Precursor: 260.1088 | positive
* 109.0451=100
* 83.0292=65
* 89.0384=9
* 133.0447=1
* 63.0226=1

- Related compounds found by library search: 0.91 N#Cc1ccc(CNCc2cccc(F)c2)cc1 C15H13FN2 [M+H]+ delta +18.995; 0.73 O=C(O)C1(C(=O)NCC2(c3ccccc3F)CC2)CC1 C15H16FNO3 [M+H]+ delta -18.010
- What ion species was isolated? [M+H-H2O]+
- Proposed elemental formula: C15H16FNO3
- Which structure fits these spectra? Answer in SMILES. O=C(O)C1CC1C(=O)N(Cc1cccc(F)c1)C1CC1
- Which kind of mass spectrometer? Bruker timsTOF Pro 2
- Collision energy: 60 eV
- CCS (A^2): 155.4
